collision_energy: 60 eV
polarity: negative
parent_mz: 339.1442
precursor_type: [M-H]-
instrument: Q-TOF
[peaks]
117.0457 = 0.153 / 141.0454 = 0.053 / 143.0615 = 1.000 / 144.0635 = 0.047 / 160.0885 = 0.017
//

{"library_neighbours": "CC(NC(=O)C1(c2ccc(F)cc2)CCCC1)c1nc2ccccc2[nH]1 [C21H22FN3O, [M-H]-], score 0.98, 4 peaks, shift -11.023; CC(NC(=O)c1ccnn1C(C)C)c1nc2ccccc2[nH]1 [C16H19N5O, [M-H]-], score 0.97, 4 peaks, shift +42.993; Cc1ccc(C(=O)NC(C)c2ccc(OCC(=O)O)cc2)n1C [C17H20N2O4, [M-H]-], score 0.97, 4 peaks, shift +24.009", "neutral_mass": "340.1511", "formula": "C16H19F3N4O", "fragments": "143.0615 C9H7N2-, 141.0454 C9H5N2-, 117.0457 C7H5N2-", "smiles": "CC(NC(=O)N1CCCC(C(F)(F)F)C1)c1nc2ccccc2[nH]1"}
